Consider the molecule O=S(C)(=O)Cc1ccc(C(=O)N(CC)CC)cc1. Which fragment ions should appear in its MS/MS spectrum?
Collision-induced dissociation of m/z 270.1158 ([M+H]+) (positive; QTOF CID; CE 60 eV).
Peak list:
118.042 117
107.049 31
90.047 999
89.039 531
